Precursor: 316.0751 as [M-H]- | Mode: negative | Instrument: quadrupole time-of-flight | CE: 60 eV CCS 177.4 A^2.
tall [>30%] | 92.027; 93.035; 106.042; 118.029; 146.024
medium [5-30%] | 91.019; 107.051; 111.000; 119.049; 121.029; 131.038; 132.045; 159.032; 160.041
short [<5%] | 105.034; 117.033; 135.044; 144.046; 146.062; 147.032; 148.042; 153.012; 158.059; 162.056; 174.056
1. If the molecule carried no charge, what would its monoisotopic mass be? 317.0819
2. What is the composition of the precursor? C17H15ClNO3-
3. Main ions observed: 160.041 C9H6NO2-, 159.032 C9H5NO2-, 146.024 C8H4NO2-, 118.029 C7H4NO-, 93.035 C6H5O-
4. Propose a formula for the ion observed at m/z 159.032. C9H5NO2-
5. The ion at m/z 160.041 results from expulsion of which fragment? C8H9ClO
6. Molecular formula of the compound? C17H16ClNO3
7. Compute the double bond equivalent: 10
8. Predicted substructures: amide, phenol, benzene ring, morpholine, aryl chloride
9. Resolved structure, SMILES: O=C(c1cccc(O)c1)N1CCOC(c2ccc(Cl)cc2)C1
10. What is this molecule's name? 3-[2-(4-chlorophenyl)morpholine-4-carbonyl]phenol
